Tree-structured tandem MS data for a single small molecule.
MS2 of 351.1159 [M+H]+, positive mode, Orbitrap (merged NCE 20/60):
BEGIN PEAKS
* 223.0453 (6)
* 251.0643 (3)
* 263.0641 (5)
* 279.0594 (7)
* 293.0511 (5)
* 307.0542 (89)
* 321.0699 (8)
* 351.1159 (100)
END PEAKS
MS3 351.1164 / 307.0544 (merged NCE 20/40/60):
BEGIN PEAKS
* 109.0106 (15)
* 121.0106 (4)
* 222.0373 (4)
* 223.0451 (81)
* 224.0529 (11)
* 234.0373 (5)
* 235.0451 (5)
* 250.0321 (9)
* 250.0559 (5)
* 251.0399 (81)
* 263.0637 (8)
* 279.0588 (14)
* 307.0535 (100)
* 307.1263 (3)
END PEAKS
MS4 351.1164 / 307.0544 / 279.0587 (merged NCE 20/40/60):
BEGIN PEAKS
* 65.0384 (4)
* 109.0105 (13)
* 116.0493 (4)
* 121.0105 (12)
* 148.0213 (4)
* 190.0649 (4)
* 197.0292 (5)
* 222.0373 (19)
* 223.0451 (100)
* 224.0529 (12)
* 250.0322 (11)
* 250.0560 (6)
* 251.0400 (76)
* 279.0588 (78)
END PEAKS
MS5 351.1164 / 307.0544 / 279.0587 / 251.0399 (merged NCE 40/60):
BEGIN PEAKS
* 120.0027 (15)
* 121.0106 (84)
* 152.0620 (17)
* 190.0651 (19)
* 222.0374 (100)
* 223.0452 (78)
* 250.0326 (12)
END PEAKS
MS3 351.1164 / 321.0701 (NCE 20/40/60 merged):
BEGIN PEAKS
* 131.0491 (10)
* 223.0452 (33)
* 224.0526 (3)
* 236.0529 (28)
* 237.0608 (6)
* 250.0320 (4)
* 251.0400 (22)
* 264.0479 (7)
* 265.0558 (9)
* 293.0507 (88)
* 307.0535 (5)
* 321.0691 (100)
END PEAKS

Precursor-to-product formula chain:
C20H19N2O2S+, minus C3H8 gives C17H11N2O2S+, minus CO gives C16H11N2OS+, minus CH2N gives C15H9NOS+
C20H19N2O2S+, minus C2H6 gives C18H13N2O2S+
Question: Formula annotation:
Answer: C20H18N2O2S
Question: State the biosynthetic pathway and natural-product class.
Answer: Shikimates and Phenylpropanoids; Coumarins; Simple coumarins
Question: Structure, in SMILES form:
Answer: CCN(CC)c1ccc2cc(-c3nc4ccccc4s3)c(=O)oc2c1
Question: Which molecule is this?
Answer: Coumarin 6
Question: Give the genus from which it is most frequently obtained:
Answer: Ferula
